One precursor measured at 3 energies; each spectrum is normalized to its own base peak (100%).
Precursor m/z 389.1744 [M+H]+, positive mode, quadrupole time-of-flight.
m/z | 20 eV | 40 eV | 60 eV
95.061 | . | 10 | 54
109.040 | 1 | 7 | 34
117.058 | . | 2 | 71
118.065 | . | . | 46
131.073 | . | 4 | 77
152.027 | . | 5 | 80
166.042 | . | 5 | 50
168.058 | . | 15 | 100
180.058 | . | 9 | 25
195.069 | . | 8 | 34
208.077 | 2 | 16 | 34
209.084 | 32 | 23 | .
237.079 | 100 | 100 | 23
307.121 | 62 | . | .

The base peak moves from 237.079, C12H14ClN2O+, at the lowest energy to 168.058, C9H11ClN+, at the highest.
fragments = 307.121 C16H20ClN2O2+, 237.079 C12H14ClN2O+, 209.084 C11H14ClN2+, 195.069 C10H12ClN2+, 180.058 C10H11ClN+, 168.058 C9H11ClN+, 166.042 C9H9ClN+, 152.027 C8H7ClN+
formula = C20H25ClN4O2
smiles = Cc1ccc(Cl)cc1N1CCN(C(=O)C2CCOC2c2cnn(C)c2)CC1
